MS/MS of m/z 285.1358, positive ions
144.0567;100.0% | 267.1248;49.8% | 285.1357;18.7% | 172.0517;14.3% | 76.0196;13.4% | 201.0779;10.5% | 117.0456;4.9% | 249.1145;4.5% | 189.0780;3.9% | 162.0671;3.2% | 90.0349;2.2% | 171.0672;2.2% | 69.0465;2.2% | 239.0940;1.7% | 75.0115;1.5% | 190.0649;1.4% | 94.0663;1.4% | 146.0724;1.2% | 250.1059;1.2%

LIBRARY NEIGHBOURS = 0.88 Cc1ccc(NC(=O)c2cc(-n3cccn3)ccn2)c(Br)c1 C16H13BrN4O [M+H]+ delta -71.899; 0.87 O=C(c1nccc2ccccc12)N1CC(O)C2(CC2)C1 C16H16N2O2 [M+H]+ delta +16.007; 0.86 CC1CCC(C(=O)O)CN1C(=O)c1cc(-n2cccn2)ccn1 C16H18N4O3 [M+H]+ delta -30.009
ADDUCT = [M+H]+
FORMULA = C15H16N4O2
FRAGMENTS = 267.1248 C15H15N4O+; 249.1145 C15H13N4+; 201.0779 C10H9N4O+; 189.0780 C9H9N4O+; 172.0517 C9H6N3O+; 144.0567 C8H6N3+; 117.0456 C7H5N2+; 76.0196 C5H2N+
RDBE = 10
GROUPS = amide, alcohol, pyridine, pyrrolidine, pyrazole
SMILES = O=C(c1cc(-n2cccn2)ccn1)N1CC(O)C2(CC2)C1
INSTRUMENT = Bruker timsTOF Pro 2
COLLISION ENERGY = 20/40/60 eV combined
